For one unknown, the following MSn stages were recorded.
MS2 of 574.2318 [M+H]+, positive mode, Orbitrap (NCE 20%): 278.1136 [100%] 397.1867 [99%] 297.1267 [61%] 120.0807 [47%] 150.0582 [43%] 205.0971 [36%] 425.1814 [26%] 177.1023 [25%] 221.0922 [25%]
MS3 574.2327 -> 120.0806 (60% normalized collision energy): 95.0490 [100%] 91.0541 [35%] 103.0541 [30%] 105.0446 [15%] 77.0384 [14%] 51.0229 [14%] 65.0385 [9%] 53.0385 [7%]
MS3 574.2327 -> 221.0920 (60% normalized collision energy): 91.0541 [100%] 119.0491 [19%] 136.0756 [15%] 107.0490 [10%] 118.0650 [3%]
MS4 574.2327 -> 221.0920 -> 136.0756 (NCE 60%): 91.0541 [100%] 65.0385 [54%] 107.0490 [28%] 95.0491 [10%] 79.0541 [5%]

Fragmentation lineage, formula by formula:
C27H36N5O7S+ -(C19H26N4O7S)-> C8H10N+
C27H36N5O7S+ -(C16H23N3O4S)-> C11H13N2O3+ -(C3H3NO2)-> C8H10NO+
Empirical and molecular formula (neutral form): C27H35N5O7S. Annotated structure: CSCCC(NC(=O)C(Cc1ccccc1)NC(=O)CNC(=O)CNC(=O)C(N)Cc1ccc(O)cc1)C(=O)O. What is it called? MET-enkephalin.
